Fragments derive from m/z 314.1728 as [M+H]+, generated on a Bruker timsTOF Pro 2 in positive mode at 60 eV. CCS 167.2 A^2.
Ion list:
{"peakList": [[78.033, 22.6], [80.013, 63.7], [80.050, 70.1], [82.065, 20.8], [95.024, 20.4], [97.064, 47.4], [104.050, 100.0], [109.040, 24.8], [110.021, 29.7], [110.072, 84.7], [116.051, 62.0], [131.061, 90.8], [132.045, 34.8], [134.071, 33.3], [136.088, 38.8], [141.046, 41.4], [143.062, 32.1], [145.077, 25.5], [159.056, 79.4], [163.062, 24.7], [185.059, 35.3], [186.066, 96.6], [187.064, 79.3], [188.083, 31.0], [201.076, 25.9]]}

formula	C15H19N7O
groups	aniline nitrogen, piperidine, pyrimidine
smiles	Cc1noc2ncnc(N3CCC(Cc4nncn4C)CC3)c12
name	4-[(4-methyl-4H-1,2,4-triazol-3-yl)methyl]-1-{3-methyl-[1,2]oxazolo[5,4-d]pyrimidin-4-yl}piperidine
